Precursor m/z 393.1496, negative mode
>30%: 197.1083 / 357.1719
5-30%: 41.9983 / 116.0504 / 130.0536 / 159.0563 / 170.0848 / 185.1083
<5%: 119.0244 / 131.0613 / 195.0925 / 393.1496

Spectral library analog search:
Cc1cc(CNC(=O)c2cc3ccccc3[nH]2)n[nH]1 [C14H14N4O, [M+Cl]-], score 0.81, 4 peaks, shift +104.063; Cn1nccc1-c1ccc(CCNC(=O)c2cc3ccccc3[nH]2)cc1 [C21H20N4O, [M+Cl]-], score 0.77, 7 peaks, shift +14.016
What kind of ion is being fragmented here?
[M+Cl]-
What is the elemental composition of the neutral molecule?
C22H22N4O
Write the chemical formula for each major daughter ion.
357.1719 C22H21N4O-, 197.1083 C13H13N2-, 185.1083 C12H13N2-, 170.0848 C11H10N2-, 159.0563 C9H7N2O-, 130.0536 C8H6N2-, 116.0504 C8H6N-, 41.9983 CNO-
In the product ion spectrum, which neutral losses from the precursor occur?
ClH (hydrogen chloride) to 357.1719
Which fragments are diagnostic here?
41.9983 = cyanate
What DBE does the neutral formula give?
14
Write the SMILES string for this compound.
Cc1cc(C#N)ccc1C(=O)N1CCC(Cc2nc3ccccc3[nH]2)CC1
Instrument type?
Orbitrap ID-X, MSn scans merged into one pseudo-MS2
CE:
NCE 15/20/40/60 merged
